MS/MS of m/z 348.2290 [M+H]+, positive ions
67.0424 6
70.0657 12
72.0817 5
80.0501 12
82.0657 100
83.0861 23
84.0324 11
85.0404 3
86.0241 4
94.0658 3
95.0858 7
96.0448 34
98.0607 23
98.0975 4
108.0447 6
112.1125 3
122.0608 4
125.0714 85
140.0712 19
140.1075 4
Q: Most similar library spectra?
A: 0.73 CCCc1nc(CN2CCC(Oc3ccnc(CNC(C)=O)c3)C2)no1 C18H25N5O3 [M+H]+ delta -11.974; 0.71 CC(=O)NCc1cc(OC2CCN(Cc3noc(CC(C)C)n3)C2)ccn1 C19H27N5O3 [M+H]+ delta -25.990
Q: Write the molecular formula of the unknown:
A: C19H29N3O3
Q: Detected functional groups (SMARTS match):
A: amide, piperidine, pyrrolidine
Q: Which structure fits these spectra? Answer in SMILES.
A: C12CN(C(=O)C(C)(C)C(=C)C)CC1C2NC(=O)CC(=O)NCC1CC1
Q: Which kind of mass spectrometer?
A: Bruker timsTOF Pro 2
Q: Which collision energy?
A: 40 eV
Q: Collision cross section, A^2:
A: 199.2
